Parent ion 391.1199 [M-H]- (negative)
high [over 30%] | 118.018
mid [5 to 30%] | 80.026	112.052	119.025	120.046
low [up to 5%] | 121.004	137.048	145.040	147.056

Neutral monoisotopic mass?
392.1267
Possible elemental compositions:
C16H20N6O4S (+1.3 ppm), C16H26ClF4O2P (-5.9 ppm), C13H16N10O5 (-8.5 ppm); 158 CHNOPSFCl formulas within 10 ppm
Composition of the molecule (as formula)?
C16H20N6O4S
Compute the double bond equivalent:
10
Canonical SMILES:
CCc1noc2ncc(S(=O)(=O)NC3CCCn4nc(COC)nc43)cc12
Instrument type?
Bruker timsTOF Pro 2
Collision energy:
60 eV
Collision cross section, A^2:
188.0
